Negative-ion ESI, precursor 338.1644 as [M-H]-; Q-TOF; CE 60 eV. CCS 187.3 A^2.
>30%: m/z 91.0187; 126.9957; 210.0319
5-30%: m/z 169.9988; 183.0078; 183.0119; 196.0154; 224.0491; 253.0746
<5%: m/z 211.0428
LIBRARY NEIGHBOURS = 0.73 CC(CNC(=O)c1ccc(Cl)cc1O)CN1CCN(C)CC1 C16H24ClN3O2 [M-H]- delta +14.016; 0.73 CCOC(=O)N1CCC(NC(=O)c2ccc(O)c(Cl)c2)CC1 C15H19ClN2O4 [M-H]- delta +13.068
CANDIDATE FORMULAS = C17H26ClN3O2 (+0.9 ppm), C13H19F2N9 (-4.3 ppm), C18H29NOS2 (+7.7 ppm); 33 CHNOPSFCl formulas within 10 ppm
FORMULA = C17H26ClN3O2
FRAGMENTS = 253.0746 C12H14ClN2O2-, 224.0491 C11H11ClNO2-, 210.0319 C10H9ClNO2-, 126.9957 C6H4ClO-, 91.0187 C6H3O-
SMILES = CCN1CCN(CC(C)CNC(=O)c2ccc(Cl)cc2O)CC1
